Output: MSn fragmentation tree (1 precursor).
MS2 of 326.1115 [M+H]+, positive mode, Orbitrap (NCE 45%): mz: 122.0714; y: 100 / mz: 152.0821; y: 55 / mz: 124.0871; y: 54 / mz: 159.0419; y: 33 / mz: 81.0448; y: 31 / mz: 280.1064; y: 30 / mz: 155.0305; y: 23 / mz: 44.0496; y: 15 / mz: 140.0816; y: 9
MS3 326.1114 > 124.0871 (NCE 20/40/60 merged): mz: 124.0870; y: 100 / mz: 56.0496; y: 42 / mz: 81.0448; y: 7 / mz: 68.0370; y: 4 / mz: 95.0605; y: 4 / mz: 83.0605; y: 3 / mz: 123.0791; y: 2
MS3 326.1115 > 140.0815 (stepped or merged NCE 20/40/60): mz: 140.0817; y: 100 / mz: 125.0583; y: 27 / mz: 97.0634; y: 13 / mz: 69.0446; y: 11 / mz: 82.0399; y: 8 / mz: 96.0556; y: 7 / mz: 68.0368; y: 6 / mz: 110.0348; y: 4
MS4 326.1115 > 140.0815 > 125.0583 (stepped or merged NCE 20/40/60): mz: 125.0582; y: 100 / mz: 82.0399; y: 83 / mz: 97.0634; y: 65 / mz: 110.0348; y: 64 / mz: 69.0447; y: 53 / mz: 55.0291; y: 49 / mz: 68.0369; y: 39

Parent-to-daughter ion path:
C15H15F3N3O2+ -(C9H5F3O2)-> C6H10N3+
C15H15F3N3O2+ -(C9H5F3O)-> C6H10N3O+ -(CH3)-> C5H7N3O+
formula: C15H14F3N3O2
smiles: O=C(C(O)c1cccc(C(F)(F)F)c1)N1CCn2ccnc2C1
